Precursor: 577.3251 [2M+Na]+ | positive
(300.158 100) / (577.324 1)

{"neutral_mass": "277.1678", "formula": "C16H23NO3", "precursor_ion": "C32H46N2NaO6+", "fragments": "300.158 C16H23NNaO3+", "instrument": "Bruker timsTOF Pro 2", "collision_energy": "stepped 20/40/60 eV", "ccs": "228.4"}
